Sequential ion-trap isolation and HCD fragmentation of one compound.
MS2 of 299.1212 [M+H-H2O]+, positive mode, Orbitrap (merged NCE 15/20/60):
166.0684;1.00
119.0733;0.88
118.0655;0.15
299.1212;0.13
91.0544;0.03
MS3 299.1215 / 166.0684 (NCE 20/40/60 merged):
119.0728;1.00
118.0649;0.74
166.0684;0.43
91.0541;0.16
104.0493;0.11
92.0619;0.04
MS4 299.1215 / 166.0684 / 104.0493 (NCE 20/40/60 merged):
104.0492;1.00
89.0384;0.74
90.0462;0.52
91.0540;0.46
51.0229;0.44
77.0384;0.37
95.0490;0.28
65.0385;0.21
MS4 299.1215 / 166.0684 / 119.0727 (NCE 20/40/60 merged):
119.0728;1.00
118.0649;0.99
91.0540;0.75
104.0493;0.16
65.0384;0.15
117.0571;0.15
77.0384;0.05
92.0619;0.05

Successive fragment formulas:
C17H19N2OS+, minus C8H7NO gives C9H12NS+, minus C2H6S gives C7H6N+
C17H19N2OS+, minus C8H7NO gives C9H12NS+, minus CH3S gives C8H9N+
Formula	C17H20N2O2S
Smiles	CSc1ccc(C(O)CNC(=O)Nc2ccccc2C)cc1
